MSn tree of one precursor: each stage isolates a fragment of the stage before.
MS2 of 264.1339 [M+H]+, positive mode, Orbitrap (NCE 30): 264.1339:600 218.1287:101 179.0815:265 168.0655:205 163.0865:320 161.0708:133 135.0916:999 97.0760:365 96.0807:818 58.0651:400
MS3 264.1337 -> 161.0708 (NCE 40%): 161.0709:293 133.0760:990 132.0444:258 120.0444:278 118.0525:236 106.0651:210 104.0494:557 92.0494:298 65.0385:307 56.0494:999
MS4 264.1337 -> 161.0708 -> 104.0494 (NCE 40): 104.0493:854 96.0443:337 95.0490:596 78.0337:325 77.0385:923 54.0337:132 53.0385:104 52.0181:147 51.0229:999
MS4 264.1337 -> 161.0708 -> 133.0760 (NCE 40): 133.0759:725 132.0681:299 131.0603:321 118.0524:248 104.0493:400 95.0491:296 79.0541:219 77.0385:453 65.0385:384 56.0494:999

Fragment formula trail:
C13H18N3O3+ -(C4H9NO2)-> C9H9N2O+ -(C2H3NO)-> C7H6N+
C13H18N3O3+ -(C4H9NO2)-> C9H9N2O+ -(CO)-> C8H9N2+
- Formula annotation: C13H17N3O3
- Compound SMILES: Cc1c(C2C(C(=O)O)CC(=O)N2C2CC2)cnn1C
